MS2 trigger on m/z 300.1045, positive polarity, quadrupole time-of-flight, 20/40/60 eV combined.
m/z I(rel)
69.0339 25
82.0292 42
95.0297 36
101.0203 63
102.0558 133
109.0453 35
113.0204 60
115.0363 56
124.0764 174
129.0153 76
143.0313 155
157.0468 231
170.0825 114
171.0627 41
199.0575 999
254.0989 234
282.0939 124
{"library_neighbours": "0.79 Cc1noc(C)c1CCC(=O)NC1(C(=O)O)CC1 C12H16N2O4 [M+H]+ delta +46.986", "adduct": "[M+H]+", "candidate_formulas": "C12H18ClN5S (+0.3 ppm), C14H15F2NO4 (+1.0 ppm), C11H20Cl2FN3O (+1.6 ppm), C7H18FN7OS2 (-8.7 ppm); 38 CHNOPSFCl formulas within 10 ppm", "formula": "C14H15F2NO4", "fragments": "254.0989 C13H14F2NO2+; 199.0575 C10H9F2O2+; 157.0468 C8H7F2O+; 143.0313 C7H5F2O+; 102.0558 C4H8NO2+", "neutral_losses": "CH2O2 (formic acid (or H2O + CO)) to 254.0989", "smiles": "O=C(CCCOc1ccc(F)cc1F)NC1(C(=O)O)CC1", "name": "1-[4-(2,4-difluorophenoxy)butanamido]cyclopropane-1-carboxylic acid"}
